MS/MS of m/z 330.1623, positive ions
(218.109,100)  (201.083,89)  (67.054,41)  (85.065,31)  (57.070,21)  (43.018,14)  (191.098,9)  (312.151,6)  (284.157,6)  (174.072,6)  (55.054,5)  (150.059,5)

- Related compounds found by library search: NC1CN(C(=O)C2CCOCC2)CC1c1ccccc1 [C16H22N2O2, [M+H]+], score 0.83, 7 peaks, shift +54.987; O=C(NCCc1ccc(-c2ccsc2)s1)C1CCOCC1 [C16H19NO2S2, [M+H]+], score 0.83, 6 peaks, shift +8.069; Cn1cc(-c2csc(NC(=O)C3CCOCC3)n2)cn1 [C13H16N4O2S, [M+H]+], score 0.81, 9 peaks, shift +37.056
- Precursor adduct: [M+H]+
- Deduce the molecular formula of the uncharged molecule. C18H20FN3O2
- What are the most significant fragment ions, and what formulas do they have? 218.109 C12H13FN3+; 201.083 C12H10FN2+; 67.054 C5H7+
- Calculate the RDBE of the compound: 10
- Can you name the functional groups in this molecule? amide; benzene ring; pyrazole; aryl fluoride
- Annotation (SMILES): O=C(Nc1nn(-c2ccc(F)cc2)c2c1CCC2)C1CCOCC1
- Instrument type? Orbitrap ID-X
- CE: 45% (normalized)
